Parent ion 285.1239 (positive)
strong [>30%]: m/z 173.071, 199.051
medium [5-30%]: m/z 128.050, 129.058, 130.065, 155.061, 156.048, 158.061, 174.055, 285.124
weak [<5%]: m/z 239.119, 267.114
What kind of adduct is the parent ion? [M+H]+. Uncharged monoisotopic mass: 284.1161. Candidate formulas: C7H18FN6O3P (+1.5 ppm), C16H16N2O3 (+1.9 ppm), C11H22FO5P (-8.0 ppm), C9H21FN4OS2 (+8.9 ppm); 32 CHNOPSFCl formulas within 10 ppm. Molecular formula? C16H16N2O3. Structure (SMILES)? O=C(NC1CCCC1C(=O)O)c1ccc2ncccc2c1. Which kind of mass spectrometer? Bruker timsTOF Pro 2. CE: 40 eV. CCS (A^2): 170.9.
